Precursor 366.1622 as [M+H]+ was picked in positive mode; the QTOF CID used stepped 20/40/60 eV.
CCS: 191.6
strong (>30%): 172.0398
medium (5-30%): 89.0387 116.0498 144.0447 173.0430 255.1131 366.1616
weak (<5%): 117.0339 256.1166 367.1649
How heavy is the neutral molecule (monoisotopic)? 365.1540. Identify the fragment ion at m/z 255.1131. C15H15N2O2+. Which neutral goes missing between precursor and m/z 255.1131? C6H6FN. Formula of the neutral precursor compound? C21H20FN3O2. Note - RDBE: 13. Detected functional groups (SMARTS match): amide; aniline nitrogen; benzene ring; piperidine; aryl fluoride. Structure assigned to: N-(4-fluorophenyl)-1-[4-(1,3-oxazol-5-yl)benzoyl]piperidin-4-amine. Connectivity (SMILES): O=C(c1ccc(-c2cnco2)cc1)N1CCC(Nc2ccc(F)cc2)CC1.
